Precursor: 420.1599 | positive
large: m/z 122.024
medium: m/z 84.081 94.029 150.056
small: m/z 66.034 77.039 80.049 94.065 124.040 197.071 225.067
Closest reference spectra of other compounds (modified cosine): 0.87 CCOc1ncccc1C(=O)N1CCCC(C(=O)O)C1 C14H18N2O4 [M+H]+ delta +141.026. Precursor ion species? [M+H]+. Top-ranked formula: C20H25N3O5S. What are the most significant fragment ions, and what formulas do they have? 150.056 C8H8NO2+, 122.024 C6H4NO2+, 94.029 C5H4NO+. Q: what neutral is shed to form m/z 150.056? C12H18N2O3S. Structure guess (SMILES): CCOc1ncccc1C(=O)Nc1ccc(OC)c(S(=O)(=O)N2CCCCC2)c1. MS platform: Bruker timsTOF Pro 2. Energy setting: 60 eV. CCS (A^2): 202.2.
